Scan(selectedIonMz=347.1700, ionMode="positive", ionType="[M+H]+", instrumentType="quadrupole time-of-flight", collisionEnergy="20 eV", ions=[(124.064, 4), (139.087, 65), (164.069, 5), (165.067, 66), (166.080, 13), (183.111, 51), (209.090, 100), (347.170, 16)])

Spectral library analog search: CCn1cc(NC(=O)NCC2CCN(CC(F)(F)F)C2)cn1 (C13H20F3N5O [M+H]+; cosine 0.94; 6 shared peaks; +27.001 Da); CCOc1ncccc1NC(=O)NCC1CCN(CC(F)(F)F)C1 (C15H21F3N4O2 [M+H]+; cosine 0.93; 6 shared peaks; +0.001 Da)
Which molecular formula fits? C15H21F3N4O2
Top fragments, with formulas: 209.090 C8H12F3N2O+, 183.111 C7H14F3N2+, 165.067 C8H9N2O2+
What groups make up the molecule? methoxy, tertiary amine, urea, pyridine, pyrrolidine, trifluoromethyl
Connectivity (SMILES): COc1ncc(C)cc1NC(=O)NCC1CCN(CC(F)(F)F)C1
